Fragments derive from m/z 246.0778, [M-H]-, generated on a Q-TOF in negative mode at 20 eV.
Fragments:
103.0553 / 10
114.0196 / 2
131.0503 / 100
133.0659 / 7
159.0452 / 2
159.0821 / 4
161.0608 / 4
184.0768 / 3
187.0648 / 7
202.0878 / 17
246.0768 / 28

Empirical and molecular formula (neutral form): C13H13NO4. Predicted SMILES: c1(C(=O)NC(C)C(=O)O)oc2ccccc2c1C.
